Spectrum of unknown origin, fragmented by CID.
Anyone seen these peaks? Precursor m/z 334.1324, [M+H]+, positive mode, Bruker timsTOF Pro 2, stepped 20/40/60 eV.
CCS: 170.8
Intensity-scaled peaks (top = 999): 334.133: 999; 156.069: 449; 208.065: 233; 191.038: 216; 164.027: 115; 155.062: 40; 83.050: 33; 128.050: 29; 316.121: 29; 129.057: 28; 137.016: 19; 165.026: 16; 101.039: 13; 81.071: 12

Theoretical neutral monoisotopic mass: 333.1244. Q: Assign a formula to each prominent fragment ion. 208.065 C10H11ClN3+; 191.038 C10H8ClN2+; 164.027 C9H7ClN+. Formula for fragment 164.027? C9H7ClN+. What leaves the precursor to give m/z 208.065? C7H10O2. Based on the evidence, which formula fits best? C17H20ClN3O2. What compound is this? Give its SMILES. O=C(CCC1CCOC1)NCc1c(Cl)cccc1-n1ccnc1.
